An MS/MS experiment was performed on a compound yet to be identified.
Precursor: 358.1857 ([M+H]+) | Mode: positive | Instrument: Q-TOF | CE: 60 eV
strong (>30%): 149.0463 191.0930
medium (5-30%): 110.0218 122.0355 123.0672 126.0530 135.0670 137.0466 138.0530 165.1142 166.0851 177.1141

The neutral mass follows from [M+H]+ as 358.1857 - 1.0073 = 357.1784 Da.
formula_candidates=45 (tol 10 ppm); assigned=C16H22F3N5O; error=+2.2 ppm; rdbe=7
Major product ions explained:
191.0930 C9H11N4O+, loss of C7H12F3N
166.0851 C7H11F3N+, loss of C9H12N4O
149.0463 C6H5N4O+, loss of C10H18F3N
138.0530 C5H7F3N+, loss of C11H16N4O
137.0466 C5H5N4O+, loss of C11H18F3N
135.0670 C6H7N4+, loss of C10H16F3NO
126.0530 C4H7F3N+, loss of C12H16N4O
122.0355 C5H4N3O+, loss of C11H19F3N2
110.0218 C3H3F3N+, loss of C13H20N4O
The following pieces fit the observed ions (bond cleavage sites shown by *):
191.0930 *C(=O)Nc1cncnc1N1CCCC1
166.0851 *C1CCCN(CC(F)(F)F)C1
122.0355 *C(=O)Nc1cncnc1*
Result: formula C16H22F3N5O, SMILES O=C(Nc1cncnc1N1CCCC1)C1CCCN(CC(F)(F)F)C1
